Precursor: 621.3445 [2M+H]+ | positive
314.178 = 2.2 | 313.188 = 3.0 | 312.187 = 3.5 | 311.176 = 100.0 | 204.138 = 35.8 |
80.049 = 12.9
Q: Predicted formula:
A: C19H22N2O2
Q: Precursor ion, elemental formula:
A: C38H45N4O4+
Q: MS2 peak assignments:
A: 311.176 C19H23N2O2+, 204.138 C13H18NO+, 80.049 C5H6N+
Q: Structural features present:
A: amide, methoxy, benzene ring, pyridine
Q: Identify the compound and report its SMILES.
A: COc1ccc(C2CCCCCN2C(=O)c2ccncc2)cc1
Q: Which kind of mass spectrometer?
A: Bruker timsTOF Pro 2
Q: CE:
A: stepped 20/40/60 eV
Q: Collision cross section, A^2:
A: 263.4
